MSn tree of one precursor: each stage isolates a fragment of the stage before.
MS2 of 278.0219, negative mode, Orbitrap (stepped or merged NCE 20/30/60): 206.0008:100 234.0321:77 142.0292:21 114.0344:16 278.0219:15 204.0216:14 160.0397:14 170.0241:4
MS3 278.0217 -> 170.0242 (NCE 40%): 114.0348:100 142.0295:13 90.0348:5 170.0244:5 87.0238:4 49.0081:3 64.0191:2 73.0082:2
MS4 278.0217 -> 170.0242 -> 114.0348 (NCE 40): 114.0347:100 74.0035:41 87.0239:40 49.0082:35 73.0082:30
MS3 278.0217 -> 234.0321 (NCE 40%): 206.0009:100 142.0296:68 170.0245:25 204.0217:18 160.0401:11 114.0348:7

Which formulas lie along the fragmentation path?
C13H9ClNO4- -(C3H5ClO2)-> C10H4NO2- -(C2O2)-> C8H4N-
C13H9ClNO4- -(CO2)-> C12H9ClNO2-
- Which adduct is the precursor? [M-H]-
- So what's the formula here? C13H10ClNO4
- Any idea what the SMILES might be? c12c(Cl)cc(-c3c[nH]cc3C(=O)O)cc1OCCO2
